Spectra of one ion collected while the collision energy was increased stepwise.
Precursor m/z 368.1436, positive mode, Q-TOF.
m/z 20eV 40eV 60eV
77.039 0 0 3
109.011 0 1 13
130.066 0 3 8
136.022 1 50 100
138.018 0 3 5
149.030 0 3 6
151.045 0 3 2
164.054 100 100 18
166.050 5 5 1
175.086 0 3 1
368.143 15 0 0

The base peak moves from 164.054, C9H10NS+, at the lowest energy to 136.022, C7H6NS+, at the highest.
ADDUCT: [M+H]+
FORMULA: C20H21N3O2S
SMILES: CC(=O)N1CCc2cc(NC(=O)CN3CCSc4ccccc43)ccc21
NAME: N-(1-acetyl-2,3-dihydro-1H-indol-5-yl)-2-(3,4-dihydro-2H-1,4-benzothiazin-4-yl)acetamide
